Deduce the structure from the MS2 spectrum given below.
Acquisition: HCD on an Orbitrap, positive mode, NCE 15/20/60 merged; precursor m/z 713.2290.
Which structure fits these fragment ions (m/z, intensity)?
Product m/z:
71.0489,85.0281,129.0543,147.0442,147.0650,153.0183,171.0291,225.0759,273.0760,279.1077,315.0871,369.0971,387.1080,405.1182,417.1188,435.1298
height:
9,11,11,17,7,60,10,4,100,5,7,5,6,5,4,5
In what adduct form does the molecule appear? [M+H]+
Which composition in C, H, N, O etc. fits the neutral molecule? C32H40O18
Groups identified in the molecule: ketone; phenol; alcohol; glycoside; benzene ring
Which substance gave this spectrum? Theaflavanoside II
In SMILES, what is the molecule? O(C1OC(C)C(O)C(O)C1O)C1C(Oc2cc(O)c3c(c2)OC(c2ccc(O)cc2)CC3=O)OC(COC2OCC(O)C(O)C2O)C(O)C1O
Biological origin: Camellia sinensis
